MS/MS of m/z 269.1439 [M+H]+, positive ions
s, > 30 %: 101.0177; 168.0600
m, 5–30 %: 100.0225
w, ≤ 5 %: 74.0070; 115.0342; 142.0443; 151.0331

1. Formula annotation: C12H20N4OS
2. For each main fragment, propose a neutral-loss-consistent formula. 168.0600 C7H10N3S+; 151.0331 C7H7N2S+
3. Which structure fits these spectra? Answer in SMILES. CC(Nc1nc(C2CC2)ns1)C(=O)NC(C)(C)C
4. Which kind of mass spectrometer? Bruker timsTOF Pro 2
5. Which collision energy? 40 eV
6. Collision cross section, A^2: 167.0
